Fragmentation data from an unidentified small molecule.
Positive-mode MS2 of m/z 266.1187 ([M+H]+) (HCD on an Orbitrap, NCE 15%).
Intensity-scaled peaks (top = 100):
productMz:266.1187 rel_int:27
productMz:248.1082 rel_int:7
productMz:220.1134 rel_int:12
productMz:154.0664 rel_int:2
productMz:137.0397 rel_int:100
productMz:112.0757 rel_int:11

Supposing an [M+H]+ ion, M works out to 266.1187 - 1.0073 = 265.1114 Da.
Entry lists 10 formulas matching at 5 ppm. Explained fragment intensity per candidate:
C14H16FNO3 0.0 ppm, 100%
C8H17FN5O2P +3.9 ppm, 10%
C17H15NO2 +4.3 ppm, 8%
Fragment-based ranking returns C14H16FNO3; error = 0.0 ppm, RDBE = 7.
Going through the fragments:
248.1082 C14H15FNO2+, loss of water (H2O)
220.1134 C13H15FNO+, loss of formic acid (or H2O + CO) (CH2O2)
137.0397 C8H6FO+, loss of C6H11NO2
112.0757 C6H10NO+, loss of C8H7FO2
Putative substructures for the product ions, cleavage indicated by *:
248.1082 *C(=O)C1CCC(NC(=O)c2cc(F)ccc2C)C1
220.1134 *C1CCC(NC(=O)c2cc(F)ccc2C)C1
137.0397 *C(=O)c1cc(F)ccc1C
Result: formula C14H16FNO3, SMILES Cc1ccc(F)cc1C(=O)NC1CCC(C(=O)O)C1
